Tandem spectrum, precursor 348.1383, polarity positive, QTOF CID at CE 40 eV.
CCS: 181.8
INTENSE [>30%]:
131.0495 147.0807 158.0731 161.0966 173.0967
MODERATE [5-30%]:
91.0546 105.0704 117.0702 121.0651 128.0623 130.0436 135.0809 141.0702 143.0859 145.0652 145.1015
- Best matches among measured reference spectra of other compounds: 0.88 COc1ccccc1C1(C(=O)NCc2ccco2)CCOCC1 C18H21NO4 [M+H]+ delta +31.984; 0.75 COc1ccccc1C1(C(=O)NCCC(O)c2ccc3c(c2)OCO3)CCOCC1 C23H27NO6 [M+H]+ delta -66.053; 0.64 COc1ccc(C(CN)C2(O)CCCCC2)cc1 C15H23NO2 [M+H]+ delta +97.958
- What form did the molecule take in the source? [M+H]+
- What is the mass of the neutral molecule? 347.1304
- Proposed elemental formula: C17H21N3O3S
- SMILES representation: CCc1nnc(NC(=O)C2(c3ccccc3OC)CCOCC2)s1
